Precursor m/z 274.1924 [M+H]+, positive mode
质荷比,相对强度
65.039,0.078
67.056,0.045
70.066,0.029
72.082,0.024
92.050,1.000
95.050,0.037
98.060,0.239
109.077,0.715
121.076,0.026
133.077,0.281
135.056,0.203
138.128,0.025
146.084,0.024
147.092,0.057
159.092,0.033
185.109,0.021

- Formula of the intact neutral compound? C16H23N3O
- Assign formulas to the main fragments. 133.077 C8H9N2+; 109.077 C6H9N2+; 98.060 C5H8NO+; 92.050 C6H6N+; 65.039 C5H5+
- Putative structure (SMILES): Cc1cccc(NC2CCC(C(=O)N3CCCC3)C2)n1
- MS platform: Bruker timsTOF Pro 2
- Collision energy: 60 eV
